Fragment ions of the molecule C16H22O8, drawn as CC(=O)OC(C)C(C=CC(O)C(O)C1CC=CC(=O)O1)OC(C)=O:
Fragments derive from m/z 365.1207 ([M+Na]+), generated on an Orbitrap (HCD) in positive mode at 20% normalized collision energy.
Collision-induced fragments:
305.0999/100 [C14H18NaO6+]|365.1206/76 [C16H22NaO8+]|245.0786/11 [C12H14NaO4+]|149.0209/9 [C6H6NaO3+]|95.0490/4 [C6H7O+]|205.0861/3 [C12H13O3+]|179.0319/3 [C7H8NaO4+]|119.0467/2 [C6H8NaO+]
